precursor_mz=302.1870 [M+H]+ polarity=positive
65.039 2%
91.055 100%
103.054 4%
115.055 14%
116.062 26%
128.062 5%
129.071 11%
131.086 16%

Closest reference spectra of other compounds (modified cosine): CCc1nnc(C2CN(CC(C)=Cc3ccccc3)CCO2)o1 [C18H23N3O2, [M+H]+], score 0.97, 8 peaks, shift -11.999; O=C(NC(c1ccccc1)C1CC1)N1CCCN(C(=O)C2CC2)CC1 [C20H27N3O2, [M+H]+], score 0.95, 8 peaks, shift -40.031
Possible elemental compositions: C8H25FN7O2P (+1.9 ppm), C17H23N3O2 (+2.3 ppm), C12H24ClN7 (+5.2 ppm), C12H21F2N7 (-9.7 ppm); 15 CHNOPSFCl formulas within 10 ppm
State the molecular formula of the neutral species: C17H23N3O2
Please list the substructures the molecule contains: amide, tertiary amine, benzene ring, piperazine
Structure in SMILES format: Cc1ccccc1C1(C(=O)N2CCN(CC(N)=O)CC2)CC1
MS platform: Bruker timsTOF Pro 2
Energy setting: 60 eV
Collision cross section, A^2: 175.0
